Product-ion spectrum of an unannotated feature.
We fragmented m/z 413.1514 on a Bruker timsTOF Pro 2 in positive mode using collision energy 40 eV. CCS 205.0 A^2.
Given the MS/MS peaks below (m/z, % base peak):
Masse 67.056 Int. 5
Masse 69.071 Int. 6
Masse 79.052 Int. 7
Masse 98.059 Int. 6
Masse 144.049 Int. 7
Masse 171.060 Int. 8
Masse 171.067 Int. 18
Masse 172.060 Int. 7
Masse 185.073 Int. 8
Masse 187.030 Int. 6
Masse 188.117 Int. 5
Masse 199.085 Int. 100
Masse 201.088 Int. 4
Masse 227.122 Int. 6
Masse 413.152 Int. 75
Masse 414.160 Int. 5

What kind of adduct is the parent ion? [M+Na]+
MolecularFormula: C20H26N2O4S
Identify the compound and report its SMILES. CCCN(CC(=O)Nc1ccccc1C)S(=O)(=O)c1ccc(OCC)cc1
Structure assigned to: N-(2-methylphenyl)-2-(N-propyl-4-ethoxybenzenesulfonamido)acetamide
